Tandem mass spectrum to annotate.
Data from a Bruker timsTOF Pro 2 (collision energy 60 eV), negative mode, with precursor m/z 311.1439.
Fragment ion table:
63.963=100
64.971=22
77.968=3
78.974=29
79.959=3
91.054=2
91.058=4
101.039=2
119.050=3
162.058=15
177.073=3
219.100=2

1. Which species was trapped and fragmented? [M-H]-
2. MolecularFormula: C15H24N2O3S
3. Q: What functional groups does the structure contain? alcohol, sulfonamide, benzene ring, piperidine
4. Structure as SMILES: C(O)(CNS(=O)(=O)N1CCCC(C)C1)Cc1ccccc1
